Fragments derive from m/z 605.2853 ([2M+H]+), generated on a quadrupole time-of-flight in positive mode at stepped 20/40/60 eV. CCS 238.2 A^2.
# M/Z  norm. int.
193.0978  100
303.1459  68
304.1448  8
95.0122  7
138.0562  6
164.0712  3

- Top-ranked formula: C15H18N4O3
- Which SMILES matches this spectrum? O=C(c1ccoc1)N1CCN(Cc2nnc(C3CC3)o2)CC1
